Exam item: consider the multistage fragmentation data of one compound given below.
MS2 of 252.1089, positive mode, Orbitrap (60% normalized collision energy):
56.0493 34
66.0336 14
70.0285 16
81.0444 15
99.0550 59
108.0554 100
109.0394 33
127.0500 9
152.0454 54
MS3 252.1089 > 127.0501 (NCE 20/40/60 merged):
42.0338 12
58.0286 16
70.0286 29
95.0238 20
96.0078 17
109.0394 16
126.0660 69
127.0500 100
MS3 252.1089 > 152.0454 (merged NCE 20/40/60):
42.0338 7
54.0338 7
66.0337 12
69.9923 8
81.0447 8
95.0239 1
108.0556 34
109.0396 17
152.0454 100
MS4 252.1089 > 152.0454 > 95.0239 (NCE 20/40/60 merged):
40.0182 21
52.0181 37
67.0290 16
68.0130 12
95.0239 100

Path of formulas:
C10H14N5O3+ -(C5H7N3O)-> C5H7N2O2+
C10H14N5O3+ -(C4H8N2O)-> C6H6N3O2+ -(C2H3NO)-> C4H3N2O+
Precursor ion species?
[M+H]+
Formula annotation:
C10H13N5O3
Please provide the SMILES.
COc1nccc(NC(=O)N2CCNC(=O)C2)n1
